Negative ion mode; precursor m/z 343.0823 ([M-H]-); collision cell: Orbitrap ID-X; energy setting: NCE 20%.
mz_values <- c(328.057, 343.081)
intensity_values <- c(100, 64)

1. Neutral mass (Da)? 344.0896
2. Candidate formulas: C18H16O7 (-0.1 ppm), C15H16F3N2O2P (-1.7 ppm), C11H16N6O5S (-2.1 ppm), C10H19F2N4O3PS (+3.6 ppm); 50 CHNOPSFCl formulas within 5 ppm
3. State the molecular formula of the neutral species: C18H16O7
4. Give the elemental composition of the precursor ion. C18H15O7-
5. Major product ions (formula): 328.057 C17H12O7-
6. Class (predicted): Flavonoids / O-methylated flavonoids
7. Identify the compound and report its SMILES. COc1c(O)c(OC)c(O)c2c(=O)cc(-c3ccc(OC)cc3)oc12
8. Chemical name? Nevadensin
